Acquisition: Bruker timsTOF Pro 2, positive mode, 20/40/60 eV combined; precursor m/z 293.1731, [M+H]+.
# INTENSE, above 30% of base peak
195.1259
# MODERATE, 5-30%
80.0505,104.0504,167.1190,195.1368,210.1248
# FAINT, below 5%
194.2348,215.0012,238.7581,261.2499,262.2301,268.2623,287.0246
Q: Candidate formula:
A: C13H20N6O2
Q: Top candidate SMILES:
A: CCc1nc(CN2CC(OC)CC2c2nc(C)n[nH]2)no1
Q: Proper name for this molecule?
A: 5-ethyl-3-{[(2S,4R)-4-methoxy-2-(3-methyl-1H-1,2,4-triazol-5-yl)pyrrolidin-1-yl]methyl}-1,2,4-oxadiazole
